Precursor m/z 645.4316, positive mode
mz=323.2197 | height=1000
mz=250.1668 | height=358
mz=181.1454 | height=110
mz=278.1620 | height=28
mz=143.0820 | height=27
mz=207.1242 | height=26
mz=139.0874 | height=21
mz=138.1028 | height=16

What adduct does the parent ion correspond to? [2M+H]+. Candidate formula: C15H26N6O2. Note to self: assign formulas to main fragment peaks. 323.2197 C15H27N6O2+; 250.1668 C12H20N5O+; 181.1454 C9H17N4+. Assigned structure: CC(NC(=O)N1CCn2c(C(C)C)nnc2C1C)C(=O)N(C)C. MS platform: Bruker timsTOF Pro 2. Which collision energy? 20/40/60 eV combined. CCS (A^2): 237.9.
